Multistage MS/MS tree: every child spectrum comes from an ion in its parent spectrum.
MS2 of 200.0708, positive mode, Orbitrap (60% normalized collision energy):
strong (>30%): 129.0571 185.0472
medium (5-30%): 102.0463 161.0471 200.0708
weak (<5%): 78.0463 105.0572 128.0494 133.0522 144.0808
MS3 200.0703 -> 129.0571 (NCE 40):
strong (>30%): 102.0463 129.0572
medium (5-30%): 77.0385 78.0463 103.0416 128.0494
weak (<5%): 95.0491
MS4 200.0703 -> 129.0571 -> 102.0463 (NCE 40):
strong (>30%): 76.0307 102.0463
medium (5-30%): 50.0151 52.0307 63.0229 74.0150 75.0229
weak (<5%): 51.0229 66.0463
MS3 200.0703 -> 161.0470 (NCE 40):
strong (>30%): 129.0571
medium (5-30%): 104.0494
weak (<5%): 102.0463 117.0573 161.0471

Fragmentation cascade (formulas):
C12H10NO2+ -(C3H3)-> C9H7NO2+
ADDUCT: [M+H]+
FORMULA: C12H9NO2
NAME: Dictamnine
SMILES: COc1c2ccccc2nc2occc12
